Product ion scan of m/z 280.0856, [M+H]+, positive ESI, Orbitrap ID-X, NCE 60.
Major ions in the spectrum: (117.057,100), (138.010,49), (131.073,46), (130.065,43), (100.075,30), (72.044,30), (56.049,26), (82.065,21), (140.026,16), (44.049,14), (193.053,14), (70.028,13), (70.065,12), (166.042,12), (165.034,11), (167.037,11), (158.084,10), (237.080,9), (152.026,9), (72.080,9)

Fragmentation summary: 138.010 C7H5ClN+; 117.057 C8H7N+; 100.075 C5H10NO+; 72.044 C3H6NO+; 56.049 C3H6N+
Any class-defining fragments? 100.075 = methylene-morpholinium
Neutral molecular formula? C13H14ClN3O2
Equivalents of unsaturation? 8
Structural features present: urea, benzene ring, morpholine, aryl chloride
Structure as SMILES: N1=C(N2CCOCC2)CN(c2ccc(Cl)cc2)C1=O
Molecule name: Imepitoin
